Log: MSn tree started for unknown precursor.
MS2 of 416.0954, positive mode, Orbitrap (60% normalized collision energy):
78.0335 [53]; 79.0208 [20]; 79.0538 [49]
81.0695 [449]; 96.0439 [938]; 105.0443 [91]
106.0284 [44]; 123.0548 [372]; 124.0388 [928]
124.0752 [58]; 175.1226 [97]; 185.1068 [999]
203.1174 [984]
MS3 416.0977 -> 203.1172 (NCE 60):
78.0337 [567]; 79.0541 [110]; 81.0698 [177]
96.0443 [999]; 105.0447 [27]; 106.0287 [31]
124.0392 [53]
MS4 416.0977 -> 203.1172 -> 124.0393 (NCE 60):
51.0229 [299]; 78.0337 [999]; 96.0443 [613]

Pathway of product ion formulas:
C20H23BrN3O2+ -(C8H8BrNO)-> C12H15N2O+
Note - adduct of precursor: [M+H]+. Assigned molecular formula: C20H22BrN3O2. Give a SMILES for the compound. Cc1ccc(NC(=O)C2(NC(=O)c3ccccn3)CCCCC2)cc1Br.
